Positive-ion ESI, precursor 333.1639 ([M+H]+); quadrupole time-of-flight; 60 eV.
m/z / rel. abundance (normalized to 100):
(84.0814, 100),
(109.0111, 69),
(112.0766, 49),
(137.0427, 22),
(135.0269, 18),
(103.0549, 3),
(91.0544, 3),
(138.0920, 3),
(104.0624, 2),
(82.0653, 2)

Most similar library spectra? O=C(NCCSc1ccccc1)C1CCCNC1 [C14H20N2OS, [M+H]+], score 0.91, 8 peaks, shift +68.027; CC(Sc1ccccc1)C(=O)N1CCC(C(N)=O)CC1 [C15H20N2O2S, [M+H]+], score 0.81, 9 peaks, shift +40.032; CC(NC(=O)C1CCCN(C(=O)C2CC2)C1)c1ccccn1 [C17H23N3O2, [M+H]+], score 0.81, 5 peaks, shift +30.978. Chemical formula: C18H24N2O2S. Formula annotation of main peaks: 137.0427 C8H9S+; 135.0269 C8H7S+; 112.0766 C6H10NO+; 109.0111 C6H5S+; 84.0814 C5H10N+. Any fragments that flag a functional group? 84.0814 = tetrahydropyridinium (piperidine type). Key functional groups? amide; thioether; benzene ring; piperidine. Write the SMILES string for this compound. O=C(NCCSc1ccccc1)C1CCCN(C(=O)C2CC2)C1.
